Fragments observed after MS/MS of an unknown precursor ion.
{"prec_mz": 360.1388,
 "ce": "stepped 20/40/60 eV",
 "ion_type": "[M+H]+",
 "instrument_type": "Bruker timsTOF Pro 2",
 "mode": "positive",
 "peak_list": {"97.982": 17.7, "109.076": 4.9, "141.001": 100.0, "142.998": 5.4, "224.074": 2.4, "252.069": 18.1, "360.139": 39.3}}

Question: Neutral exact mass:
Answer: 359.1304
Question: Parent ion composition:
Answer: C18H22N3O3S+
Question: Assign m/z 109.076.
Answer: C6H9N2+
Question: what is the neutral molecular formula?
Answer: C18H21N3O3S
Question: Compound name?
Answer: 1-(4-methoxythiophene-2-carbonyl)-N-(5-methylpyridin-2-yl)piperidine-3-carboxamide
Question: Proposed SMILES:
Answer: COc1csc(C(=O)N2CCCC(C(=O)Nc3ccc(C)cn3)C2)c1
